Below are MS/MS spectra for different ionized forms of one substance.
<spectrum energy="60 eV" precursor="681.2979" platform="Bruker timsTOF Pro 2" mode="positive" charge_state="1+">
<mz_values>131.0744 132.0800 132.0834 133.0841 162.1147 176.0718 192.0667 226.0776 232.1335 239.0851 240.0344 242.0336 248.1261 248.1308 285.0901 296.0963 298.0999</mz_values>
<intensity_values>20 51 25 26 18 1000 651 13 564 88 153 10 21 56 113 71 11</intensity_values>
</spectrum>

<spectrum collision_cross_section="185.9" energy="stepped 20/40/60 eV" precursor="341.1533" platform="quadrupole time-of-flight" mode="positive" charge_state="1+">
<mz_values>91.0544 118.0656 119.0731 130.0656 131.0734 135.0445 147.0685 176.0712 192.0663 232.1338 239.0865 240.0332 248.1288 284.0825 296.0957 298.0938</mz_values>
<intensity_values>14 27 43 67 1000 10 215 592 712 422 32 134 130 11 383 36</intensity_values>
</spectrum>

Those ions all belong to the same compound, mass 340.1453 from 681.2979 as [2M+H]+; 340.1460 from 341.1533 as [M+H]+.
1. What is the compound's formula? C16H24N2O4S
2. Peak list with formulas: from the [2M+H]+ precursor, 296.0963 C14H18NO4S+, 285.0901 C12H17N2O4S+, 239.0851 C11H15N2O2S+, 232.1335 C14H18NO2+, 176.0718 C10H10NO2+
3. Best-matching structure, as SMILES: CN(C)S(=O)(=O)c1ccc2c(c1)CCN2CC(=O)OC(C)(C)C
